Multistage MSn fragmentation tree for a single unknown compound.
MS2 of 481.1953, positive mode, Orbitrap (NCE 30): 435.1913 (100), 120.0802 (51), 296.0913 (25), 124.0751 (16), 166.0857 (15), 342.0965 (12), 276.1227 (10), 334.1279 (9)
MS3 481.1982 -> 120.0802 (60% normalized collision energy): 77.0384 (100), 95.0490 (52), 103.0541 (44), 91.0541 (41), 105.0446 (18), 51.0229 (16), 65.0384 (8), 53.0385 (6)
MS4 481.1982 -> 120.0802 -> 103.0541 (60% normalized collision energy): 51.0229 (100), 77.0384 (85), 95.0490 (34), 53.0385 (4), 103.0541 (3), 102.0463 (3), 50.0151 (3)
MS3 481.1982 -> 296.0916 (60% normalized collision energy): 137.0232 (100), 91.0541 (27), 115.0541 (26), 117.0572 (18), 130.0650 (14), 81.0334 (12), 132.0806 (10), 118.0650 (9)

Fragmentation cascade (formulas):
C26H29N2O7+ -(C18H19NO7)-> C8H10N+ -(H3N)-> C8H7+
C26H29N2O7+ -(C9H15NO3)-> C17H14NO4+
adduct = [M+H]+
formula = C26H28N2O7
smiles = CC(=O)N1CCC2(CC1)CC(=O)c1ccc(OCC(=O)NC(Cc3ccccc3)C(=O)O)cc1O2
